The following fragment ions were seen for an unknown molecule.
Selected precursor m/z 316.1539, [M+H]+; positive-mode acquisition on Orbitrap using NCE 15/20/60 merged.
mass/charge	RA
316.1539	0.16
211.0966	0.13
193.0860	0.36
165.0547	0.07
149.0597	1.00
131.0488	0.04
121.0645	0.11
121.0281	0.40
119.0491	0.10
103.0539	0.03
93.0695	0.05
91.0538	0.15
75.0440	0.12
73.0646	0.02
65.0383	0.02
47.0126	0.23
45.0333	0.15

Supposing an [M+H]+ ion, M works out to 316.1539 - 1.0073 = 315.1466 Da.
Even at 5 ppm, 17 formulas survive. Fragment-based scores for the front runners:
C18H21NO4 -1.4 ppm, 100%
C12H22N5O3P +1.9 ppm, 96%
C11H18FN7O3 +3.5 ppm, 100%
C11H21N7O2S -3.6 ppm, 100%
Rather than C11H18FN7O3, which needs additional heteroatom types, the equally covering C18H21NO4 is selected (-1.4 ppm, RDBE 9).
Main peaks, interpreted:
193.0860 C11H13O3+, loss of C7H9NO
149.0597 C9H9O2+, loss of C9H13NO2
121.0645 C8H9O+, loss of C10H13NO3
121.0281 C7H5O2+, loss of C11H17NO2
91.0538 C7H7+, loss of C11H15NO4
75.0440 C3H7O2+, loss of C15H15NO2
45.0333 C2H5O+, loss of C16H17NO3
Record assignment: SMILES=c1cccc(C(=O)Nc2ccccc2OC)c1OCCOCC; formula=C18H21NO4
